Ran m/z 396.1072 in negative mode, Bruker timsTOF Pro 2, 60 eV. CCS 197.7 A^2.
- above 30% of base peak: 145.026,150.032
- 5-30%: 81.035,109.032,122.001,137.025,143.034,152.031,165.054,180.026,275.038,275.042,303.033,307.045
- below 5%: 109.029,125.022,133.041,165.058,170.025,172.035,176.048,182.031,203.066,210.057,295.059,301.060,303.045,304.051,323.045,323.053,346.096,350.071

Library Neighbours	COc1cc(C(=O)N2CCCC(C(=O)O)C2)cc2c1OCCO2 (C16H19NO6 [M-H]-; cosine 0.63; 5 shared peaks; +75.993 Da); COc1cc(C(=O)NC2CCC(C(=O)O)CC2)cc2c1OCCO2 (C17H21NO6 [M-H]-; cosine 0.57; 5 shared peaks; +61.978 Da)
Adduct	[M-H]-
Formula	C19H18F3NO5
Name	N-{2-hydroxy-1-[4-(trifluoromethyl)phenyl]ethyl}-8-methoxy-2,3-dihydro-1,4-benzodioxine-6-carboxamide
Smiles	COc1cc(C(=O)NC(CO)c2ccc(C(F)(F)F)cc2)cc2c1OCCO2
